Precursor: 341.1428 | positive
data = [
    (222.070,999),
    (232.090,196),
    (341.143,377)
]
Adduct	[M+H]+
Candidate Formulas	C18H20N4OS (-0.8 ppm), C12H19F3N4O4 (-0.9 ppm), C10H19ClF2N8O (+4.9 ppm); 31 CHNOPSFCl formulas within 5 ppm
Formula	C18H20N4OS
Smiles	O=C(CSc1cc(N2CCCC2)ncn1)N1CCc2ccccc21
Instrument	Orbitrap ID-X
Collision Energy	NCE 20%
